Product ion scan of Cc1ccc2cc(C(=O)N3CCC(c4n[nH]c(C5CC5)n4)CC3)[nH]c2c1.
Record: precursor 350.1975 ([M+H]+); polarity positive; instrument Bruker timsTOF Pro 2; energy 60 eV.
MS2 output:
- DOMINANT (>30%): 103.055, 130.066, 158.061, 176.119, 191.130, 193.146
- INTERMEDIATE (5-30%): 82.066, 110.072, 136.088, 148.088, 150.103, 164.119
